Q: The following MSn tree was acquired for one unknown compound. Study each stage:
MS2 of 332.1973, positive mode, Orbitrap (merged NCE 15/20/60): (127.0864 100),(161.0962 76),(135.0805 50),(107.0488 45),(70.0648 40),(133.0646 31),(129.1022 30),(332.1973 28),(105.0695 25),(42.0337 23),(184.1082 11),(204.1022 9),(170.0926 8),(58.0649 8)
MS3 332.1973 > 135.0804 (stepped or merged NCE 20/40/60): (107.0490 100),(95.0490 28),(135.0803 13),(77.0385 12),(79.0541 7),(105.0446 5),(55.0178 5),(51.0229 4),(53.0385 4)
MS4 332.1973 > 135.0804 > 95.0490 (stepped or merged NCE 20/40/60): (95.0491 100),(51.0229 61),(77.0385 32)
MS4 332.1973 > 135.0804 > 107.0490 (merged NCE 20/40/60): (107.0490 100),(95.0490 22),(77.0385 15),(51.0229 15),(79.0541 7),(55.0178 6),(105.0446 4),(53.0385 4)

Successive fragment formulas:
C18H26N3O3+ -(C9H15N3O2)-> C9H11O+ -(C3H4)-> C6H7O+
C18H26N3O3+ -(C9H15N3O2)-> C9H11O+ -(C2H4)-> C7H7O+
{"adduct": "[M+H]+", "formula": "C18H25N3O3", "smiles": "CCOc1ccc(C2CC2NC(=O)N2CC(=O)N(C)C(C)C2)cc1"}
